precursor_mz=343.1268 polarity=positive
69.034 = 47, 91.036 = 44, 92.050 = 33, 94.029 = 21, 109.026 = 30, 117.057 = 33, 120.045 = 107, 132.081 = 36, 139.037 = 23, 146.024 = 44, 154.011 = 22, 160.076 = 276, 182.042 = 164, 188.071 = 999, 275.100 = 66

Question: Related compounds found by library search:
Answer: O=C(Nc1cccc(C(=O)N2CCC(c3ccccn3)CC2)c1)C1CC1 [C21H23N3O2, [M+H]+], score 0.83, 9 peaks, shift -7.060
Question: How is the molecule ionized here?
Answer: [M+H]+
Question: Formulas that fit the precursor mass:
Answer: C16H17F3N2O3 (+1.2 ppm), C13H27ClN2O2S2 (-2.1 ppm), C11H21ClF2N6S (-2.9 ppm), C15H19FN2O6 (-9.3 ppm), C12H22O11 (+9.7 ppm); 77 CHNOPSFCl formulas within 10 ppm
Question: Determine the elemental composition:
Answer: C16H17F3N2O3
Question: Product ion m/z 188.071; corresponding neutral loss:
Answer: C5H8F3NO
Question: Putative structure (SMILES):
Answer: O=C(Nc1cccc(C(=O)N2CCC(O)(C(F)(F)F)C2)c1)C1CC1
Question: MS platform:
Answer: Bruker timsTOF Pro 2
Question: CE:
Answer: 40 eV
Question: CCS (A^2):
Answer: 178.0
